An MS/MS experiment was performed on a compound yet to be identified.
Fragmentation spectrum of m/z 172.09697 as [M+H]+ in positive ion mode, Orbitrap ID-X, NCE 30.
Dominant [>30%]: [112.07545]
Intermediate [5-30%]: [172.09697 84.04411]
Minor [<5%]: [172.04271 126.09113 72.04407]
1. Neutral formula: C8H13NO3
2. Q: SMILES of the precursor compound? CCN1C(=O)CCC1CC(=O)O
3. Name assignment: 2-(1-ethyl-5-oxopyrrolidin-2-yl)acetic acid
